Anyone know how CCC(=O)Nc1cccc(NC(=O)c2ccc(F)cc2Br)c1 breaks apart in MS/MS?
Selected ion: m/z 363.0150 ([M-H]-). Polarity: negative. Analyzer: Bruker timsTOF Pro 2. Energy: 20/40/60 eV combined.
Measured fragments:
78.9197 <726> 133.0414 <246> 189.0674 <999> 363.0155 <612>
